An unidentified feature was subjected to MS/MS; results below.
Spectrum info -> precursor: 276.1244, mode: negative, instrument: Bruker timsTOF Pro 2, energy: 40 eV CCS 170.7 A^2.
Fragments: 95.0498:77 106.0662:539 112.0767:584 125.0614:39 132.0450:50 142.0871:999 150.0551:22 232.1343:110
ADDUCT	[M-H]-
FORMULA	C15H19NO4
SMILES	C1(CC(=O)Nc2cc(C(=O)O)ccc2C)CCOCC1
